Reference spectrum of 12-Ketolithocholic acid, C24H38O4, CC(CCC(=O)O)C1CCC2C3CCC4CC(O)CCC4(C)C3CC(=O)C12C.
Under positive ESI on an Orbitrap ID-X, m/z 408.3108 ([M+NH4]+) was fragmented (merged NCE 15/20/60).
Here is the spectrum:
81.0697	303	C6H9+
93.0696	260	C7H9+
95.0853	252	C7H11+
107.0853	295	C8H11+
109.1009	224	C8H13+
119.0853	219	C9H11+
133.1010	218	C10H13+
145.1011	999	C11H13+
147.1168	248	C11H15+
149.1324	284	C11H17+
159.1168	240	C12H15+
199.1484	261	C15H19+
309.2577	428	C23H33+
355.2629	461	C24H35O2+
373.2739	612	C24H37O3+
391.2847	412	C24H39O4+
